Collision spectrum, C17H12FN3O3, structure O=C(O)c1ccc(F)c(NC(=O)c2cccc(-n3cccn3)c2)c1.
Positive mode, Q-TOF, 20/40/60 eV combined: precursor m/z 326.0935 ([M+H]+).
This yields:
Large	143.061	171.056	308.083
Medium	116.050	117.047	142.053	260.082	288.077	326.093
Small	154.030	263.062	278.072
CCS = 166.7
